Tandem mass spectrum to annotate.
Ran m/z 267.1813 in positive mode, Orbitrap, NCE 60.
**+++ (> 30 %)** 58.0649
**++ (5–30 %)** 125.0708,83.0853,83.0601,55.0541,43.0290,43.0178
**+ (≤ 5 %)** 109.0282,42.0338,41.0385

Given [M+H]+, one obtains M = 267.1813 - 1.0073 = 266.1740 Da.
5 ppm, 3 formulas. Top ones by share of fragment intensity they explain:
C13H22N4O2 -0.9 ppm, 100%
C8H23ClN8 +2.3 ppm, 78%
C12H26O6 +4.1 ppm, 0%
Alternative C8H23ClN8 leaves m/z 43.0178 unexplained; C13H22N4O2 annotates it as C2H3O+.
Fragment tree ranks C13H22N4O2 first (-0.9 ppm, RDBE 5).
Observed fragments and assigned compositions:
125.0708 C6H9N2O+, loss of C7H14N2O
83.0853 C6H11+, loss of C7H12N4O2
83.0601 C4H7N2+, loss of C9H16N2O2
58.0649 C3H8N+, loss of C10H15N3O2
55.0541 C4H7+, loss of C9H16N4O2
43.0290 CH3N2+, loss of C12H20N2O2
43.0178 C2H3O+, loss of C11H20N4O
42.0338 C2H4N+, loss of C11H19N3O2
Substructure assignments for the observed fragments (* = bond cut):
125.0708 *C(C)(C)c1noc(C)n1
83.0853 *CC1CCCC1
58.0649 *NC(*)(C)C
55.0541 *CCCC*
Structure: Cc1nc(C(C)(C)NC(=O)NCC2CCCC2)no1 (C13H22N4O2).
